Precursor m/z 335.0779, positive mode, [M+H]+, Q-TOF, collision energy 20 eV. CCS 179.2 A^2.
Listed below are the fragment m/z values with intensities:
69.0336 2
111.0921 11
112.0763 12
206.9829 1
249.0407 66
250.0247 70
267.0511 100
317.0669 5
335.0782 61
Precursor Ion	C14H15ClF3N2O2+
Formula	C14H14ClF3N2O2
Groups	amide, benzene ring, trifluoromethyl, aryl chloride
Smiles	O=C(NCCNC(=O)C1CC1)c1cc(Cl)cc(C(F)(F)F)c1
